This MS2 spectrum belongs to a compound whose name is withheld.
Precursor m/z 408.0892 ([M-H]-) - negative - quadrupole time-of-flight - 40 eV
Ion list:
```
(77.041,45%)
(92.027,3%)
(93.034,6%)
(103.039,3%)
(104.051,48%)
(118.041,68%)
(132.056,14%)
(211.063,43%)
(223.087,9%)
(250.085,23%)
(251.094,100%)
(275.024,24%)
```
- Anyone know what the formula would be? C18H15N7O3S
- SMILES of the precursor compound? O=C(Cn1nnc2ccccc21)Nc1ccc(S(=O)(=O)Nc2ncccn2)cc1
